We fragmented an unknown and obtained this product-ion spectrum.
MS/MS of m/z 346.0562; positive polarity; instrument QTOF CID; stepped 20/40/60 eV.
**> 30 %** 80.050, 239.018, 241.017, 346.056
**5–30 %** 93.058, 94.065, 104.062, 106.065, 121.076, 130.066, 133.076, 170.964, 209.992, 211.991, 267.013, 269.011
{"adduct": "[M+H]+", "neutral_mass": "345.0477", "formula": "C16H16BrN3O", "name": "3-(2-bromophenyl)-4-[(pyridin-4-yl)methyl]piperazin-2-one", "smiles": "c1ccc(C2C(=O)NCCN2Cc2ccncc2)c(Br)c1"}
